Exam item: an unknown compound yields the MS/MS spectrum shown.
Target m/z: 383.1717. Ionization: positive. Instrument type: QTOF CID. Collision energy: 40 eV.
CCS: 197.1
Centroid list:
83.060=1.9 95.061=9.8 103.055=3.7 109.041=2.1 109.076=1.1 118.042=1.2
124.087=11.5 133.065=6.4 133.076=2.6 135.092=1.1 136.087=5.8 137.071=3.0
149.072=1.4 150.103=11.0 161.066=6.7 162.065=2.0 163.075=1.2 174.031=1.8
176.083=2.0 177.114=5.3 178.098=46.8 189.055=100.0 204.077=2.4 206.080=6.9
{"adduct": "[M+H]+", "formula": "C20H22N4O4", "smiles": "COc1cccc2c(C)c(C(=O)NC3CCC(=O)NC3c3cnn(C)c3)oc12"}
